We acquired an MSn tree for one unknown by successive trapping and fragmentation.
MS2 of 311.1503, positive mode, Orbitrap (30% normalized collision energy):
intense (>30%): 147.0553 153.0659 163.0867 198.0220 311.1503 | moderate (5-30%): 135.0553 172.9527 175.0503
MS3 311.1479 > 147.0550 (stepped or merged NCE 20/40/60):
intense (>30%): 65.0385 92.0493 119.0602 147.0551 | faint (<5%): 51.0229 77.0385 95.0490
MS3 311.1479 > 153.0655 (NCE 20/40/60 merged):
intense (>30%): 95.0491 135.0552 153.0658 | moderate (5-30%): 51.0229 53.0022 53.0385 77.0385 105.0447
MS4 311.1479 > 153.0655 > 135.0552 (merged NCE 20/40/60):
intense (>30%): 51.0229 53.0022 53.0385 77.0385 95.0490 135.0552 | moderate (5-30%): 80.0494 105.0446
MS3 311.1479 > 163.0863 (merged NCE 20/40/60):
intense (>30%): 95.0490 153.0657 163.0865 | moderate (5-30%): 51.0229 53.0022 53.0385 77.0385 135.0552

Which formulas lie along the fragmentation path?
C17H19N4O2+ -(C9H12N2O)-> C8H7N2O+
C17H19N4O2+ -(C8H8N2O)-> C9H11N2O+
ADDUCT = [M+H]+
FORMULA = C17H18N4O2
SMILES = CCn1nc(C2CC2)cc1C(=O)N1CC(=O)Nc2ccccc21
